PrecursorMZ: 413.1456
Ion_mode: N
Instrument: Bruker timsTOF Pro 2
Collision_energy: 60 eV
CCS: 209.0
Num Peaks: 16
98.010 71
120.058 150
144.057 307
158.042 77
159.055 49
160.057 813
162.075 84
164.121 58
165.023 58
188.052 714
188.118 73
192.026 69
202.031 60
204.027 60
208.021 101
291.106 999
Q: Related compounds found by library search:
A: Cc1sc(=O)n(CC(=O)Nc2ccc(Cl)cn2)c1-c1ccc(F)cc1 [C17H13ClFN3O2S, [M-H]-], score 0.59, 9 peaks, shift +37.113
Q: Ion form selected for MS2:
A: [M-H]-
Q: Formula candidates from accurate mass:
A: C21H23FN4O2S (+0.7 ppm), C12H24ClFN8O5 (-3.2 ppm), C25H23N2O2P (+7.6 ppm); 165 CHNOPSFCl formulas within 10 ppm
Q: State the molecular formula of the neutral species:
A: C21H23FN4O2S
Q: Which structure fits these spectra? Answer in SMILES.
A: CCN(CC)c1ccc(NC(=O)Cn2c(-c3ccc(F)cc3)c(C)sc2=O)cn1
